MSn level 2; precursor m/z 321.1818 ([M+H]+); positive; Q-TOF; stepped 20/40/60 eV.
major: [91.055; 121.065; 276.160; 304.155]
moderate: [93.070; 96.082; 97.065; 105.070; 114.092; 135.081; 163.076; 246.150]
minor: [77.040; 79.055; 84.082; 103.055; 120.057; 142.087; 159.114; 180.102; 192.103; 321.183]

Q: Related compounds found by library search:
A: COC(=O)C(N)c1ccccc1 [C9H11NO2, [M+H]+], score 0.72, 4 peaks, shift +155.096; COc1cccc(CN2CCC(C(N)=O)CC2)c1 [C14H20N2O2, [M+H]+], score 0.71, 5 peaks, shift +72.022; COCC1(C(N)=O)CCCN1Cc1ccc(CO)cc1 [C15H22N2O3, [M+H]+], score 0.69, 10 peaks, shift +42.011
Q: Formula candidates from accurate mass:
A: C17H24N2O4 (+2.9 ppm), C15H29FN2S2 (-3.4 ppm), C12H24F4N2O3 (+6.9 ppm), C17H25ClN4 (-7.0 ppm), C12H22F2N6O2 (-8.5 ppm); 27 CHNOPSFCl formulas within 10 ppm
Q: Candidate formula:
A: C17H24N2O4
Q: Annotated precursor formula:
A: C17H25N2O4+
Q: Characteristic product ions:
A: 91.055 = benzyl/tropylium
Q: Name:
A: 4-{[3-(2-methoxyphenyl)propanamido]methyl}oxane-4-carboxamide
Q: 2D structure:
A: COc1ccccc1CCC(=O)NCC1(C(N)=O)CCOCC1
